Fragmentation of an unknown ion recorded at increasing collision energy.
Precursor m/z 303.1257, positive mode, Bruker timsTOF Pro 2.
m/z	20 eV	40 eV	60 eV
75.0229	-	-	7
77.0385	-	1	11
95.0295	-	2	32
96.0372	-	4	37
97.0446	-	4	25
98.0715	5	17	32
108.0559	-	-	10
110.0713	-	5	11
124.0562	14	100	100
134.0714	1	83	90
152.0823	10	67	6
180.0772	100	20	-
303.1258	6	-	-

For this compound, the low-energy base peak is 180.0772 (C8H10N3O2+) and the high-energy base peak is 124.0562 (C7H7FN+).
- So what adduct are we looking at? [M+H]+
- Can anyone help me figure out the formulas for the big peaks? 180.0772 C8H10N3O2+; 152.0823 C7H10N3O+; 134.0714 C7H8N3+; 124.0562 C7H7FN+; 110.0713 C5H8N3+; 98.0715 C4H8N3+; 97.0446 C6H6F+; 96.0372 C6H5F+
- Neutral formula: C15H15FN4O2
- Structure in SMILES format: Cc1cc(NC(=O)C2CC(=O)N(c3ccc(F)cc3)C2)[nH]n1
